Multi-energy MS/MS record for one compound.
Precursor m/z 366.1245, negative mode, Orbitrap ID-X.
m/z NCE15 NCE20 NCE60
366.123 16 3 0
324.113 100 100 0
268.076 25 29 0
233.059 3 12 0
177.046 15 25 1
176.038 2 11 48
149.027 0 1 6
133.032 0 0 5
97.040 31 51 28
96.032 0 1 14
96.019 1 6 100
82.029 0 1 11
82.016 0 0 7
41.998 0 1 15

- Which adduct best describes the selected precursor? [M-H]-
- Determine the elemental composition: C20H18FN3O3
- What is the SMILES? Cc1cc(NC(=O)C(Cc2ccccc2)NC(=O)c2cccc(F)c2)no1
